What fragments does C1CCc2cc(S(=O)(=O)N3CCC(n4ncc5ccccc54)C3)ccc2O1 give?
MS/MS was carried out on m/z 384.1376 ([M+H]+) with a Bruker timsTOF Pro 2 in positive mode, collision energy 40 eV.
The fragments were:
133.0657 | 100% = C9H9O+ / 197.0278 | 74% = C9H9O3S+ / 149.0609 | 51% / 161.0722 | 34% / 105.0711 | 30% = C8H9+ / 250.0656 | 10% / 105.0347 | 5% = C7H5O+ / 103.0553 | 5% = C8H7+ / 119.0612 | 5% = C7H7N2+ / 79.0555 | 4% = C6H7+ / 77.0398 | 3% = C6H5+ / 384.1391 | 3% = C20H22N3O3S+ / 151.0764 | 3% / 186.1034 | 3% = C11H12N3+ / 169.0770 | 2% = C11H9N2+
